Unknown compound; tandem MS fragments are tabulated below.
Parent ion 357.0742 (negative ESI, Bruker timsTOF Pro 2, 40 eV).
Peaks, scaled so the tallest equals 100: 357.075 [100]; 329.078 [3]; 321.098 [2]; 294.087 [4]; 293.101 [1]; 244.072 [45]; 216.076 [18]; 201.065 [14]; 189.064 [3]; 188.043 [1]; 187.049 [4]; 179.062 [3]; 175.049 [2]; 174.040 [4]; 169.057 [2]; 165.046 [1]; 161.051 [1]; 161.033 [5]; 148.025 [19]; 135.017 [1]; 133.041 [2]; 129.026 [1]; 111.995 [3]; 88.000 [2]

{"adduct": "[M-H]-", "formula": "C15H14ClF3N4O", "smiles": "O=C(c1ccncc1Cl)N1CCCC(c2ncc(C(F)(F)F)[nH]2)C1", "name": "3-chloro-4-{3-[5-(trifluoromethyl)-1H-imidazol-2-yl]piperidine-1-carbonyl}pyridine"}
